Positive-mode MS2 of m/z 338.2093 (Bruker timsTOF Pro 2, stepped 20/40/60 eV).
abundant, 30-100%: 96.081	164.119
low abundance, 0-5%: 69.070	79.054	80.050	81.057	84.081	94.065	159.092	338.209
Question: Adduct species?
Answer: [M+H]+
Question: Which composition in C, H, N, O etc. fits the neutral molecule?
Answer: C18H23N7
Question: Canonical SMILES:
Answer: Cc1cccc(C)c1-n1nnnc1CN1CCCC1Cn1cccn1
